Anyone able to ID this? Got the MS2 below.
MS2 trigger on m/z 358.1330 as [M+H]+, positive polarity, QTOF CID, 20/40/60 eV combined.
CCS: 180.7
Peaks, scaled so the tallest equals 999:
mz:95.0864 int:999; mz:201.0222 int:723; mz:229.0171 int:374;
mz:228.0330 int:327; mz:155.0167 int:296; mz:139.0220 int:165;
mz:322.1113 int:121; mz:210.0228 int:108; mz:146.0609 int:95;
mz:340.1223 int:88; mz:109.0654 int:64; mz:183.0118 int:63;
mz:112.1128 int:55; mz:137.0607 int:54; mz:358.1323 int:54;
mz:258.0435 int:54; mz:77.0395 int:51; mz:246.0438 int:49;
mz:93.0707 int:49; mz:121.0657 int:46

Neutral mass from [M+H]+: 358.1330 - 1.0073 = 357.1257 Da.
Searched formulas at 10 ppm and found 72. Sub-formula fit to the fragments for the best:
C17H19N5O2S -0.6 ppm, 87%
C16H23NO6S +3.1 ppm, 100%
C18H20N3O3P +4.2 ppm, 88%
C17H16FN5O3 +5.6 ppm, 92%
A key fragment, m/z 139.0220, matches C7H7OS+ derived from C16H23NO6S and has no counterpart in C17H16FN5O3.
Chosen: C16H23NO6S. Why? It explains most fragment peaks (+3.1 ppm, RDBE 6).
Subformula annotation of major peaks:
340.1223 C16H22NO5S+, loss of water (H2O)
322.1113 C16H20NO4S+, loss of two waters (H4O2)
229.0171 C9H9O5S+, loss of C7H15NO
228.0330 C9H10NO4S+, loss of C7H14O2
210.0228 C9H8NO3S+, loss of C7H16O3
201.0222 C8H9O4S+, loss of C8H15NO2
155.0167 C7H7O2S+, loss of C9H17NO4
139.0220 C7H7OS+, loss of C9H17NO5
95.0864 C7H11+, loss of C9H13NO6S
Note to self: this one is COc1ccc(S(=O)(=O)NCC2CCCCC2O)c(CC(=O)O)c1, C16H23NO6S.
